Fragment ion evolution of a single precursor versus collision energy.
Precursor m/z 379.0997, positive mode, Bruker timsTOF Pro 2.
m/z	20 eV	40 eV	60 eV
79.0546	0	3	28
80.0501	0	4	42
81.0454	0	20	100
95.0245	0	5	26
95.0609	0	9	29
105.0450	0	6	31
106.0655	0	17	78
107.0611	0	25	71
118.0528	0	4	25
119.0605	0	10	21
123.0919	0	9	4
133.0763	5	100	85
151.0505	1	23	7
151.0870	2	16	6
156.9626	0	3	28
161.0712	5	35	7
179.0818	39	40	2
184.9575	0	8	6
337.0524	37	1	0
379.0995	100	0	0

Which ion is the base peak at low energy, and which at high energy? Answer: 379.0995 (C17H20ClN4O2S+) and 81.0454 (C4H5N2+), respectively.
Selected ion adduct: [M+H]+. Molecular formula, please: C17H19ClN4O2S. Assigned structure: CC(C)n1nccc1C1OCCCC1c1nc(-c2ccsc2Cl)no1.
